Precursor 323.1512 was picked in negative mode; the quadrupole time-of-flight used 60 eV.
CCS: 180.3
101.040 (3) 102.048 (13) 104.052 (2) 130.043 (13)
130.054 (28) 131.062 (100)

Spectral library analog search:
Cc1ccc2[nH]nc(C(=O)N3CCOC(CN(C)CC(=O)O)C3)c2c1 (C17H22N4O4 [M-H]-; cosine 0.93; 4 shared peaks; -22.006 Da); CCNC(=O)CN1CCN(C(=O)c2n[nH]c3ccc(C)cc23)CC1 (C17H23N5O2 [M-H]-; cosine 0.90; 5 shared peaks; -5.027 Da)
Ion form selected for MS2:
[M-H]-
Based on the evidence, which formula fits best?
C18H20N4O2
Which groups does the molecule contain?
amide, benzene ring, morpholine, pyrazole
What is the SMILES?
n1[nH]c2ccc(C)cc2c1C(=O)N1CCOCC1c1cccn1C
